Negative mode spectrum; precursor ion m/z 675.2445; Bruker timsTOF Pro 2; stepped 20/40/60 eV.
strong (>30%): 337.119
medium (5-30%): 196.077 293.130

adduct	[2M-H]-
formula	C19H18N2O4
precursor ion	C38H35N4O8-
smiles	C1(C(=O)O)CC(NC(=O)c2cncc(-c3ccc4c(c3)CCO4)c2)C1
